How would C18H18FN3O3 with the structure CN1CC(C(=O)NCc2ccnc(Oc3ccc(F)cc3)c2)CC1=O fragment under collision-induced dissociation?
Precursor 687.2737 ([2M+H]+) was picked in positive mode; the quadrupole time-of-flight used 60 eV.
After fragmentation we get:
- Mid (5 to 30%): 301.099 [C16H14FN2O3+]
- High (over 30%): 344.141 [C18H19FN3O3+]
